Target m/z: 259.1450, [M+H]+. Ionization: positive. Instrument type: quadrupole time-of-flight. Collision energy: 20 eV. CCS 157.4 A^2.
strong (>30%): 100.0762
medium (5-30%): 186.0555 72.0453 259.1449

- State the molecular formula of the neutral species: C15H18N2O2
- Present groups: carbamate, benzene ring, pyridine
- Any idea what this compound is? 2-methylquinolin-8-yl N,N-diethylcarbamate
- Inferred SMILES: CCN(CC)C(=O)Oc1cccc2ccc(C)nc12
